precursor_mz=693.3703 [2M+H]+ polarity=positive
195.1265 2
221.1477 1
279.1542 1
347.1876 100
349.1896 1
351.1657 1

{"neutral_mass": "346.1805", "formula": "C18H23FN4O2", "fragments": "347.1876 C18H24FN4O2+", "groups": "methoxy, urea, benzene ring, piperidine, pyrazole, aryl fluoride", "name": "N-[1-(2-fluoro-6-methoxyphenyl)ethyl]-2-(1H-pyrazol-4-yl)piperidine-1-carboxamide", "smiles": "COc1cccc(F)c1C(C)NC(=O)N1CCCCC1c1cn[nH]c1", "instrument": "Bruker timsTOF Pro 2", "collision_energy": "20 eV", "ccs": "251.8"}
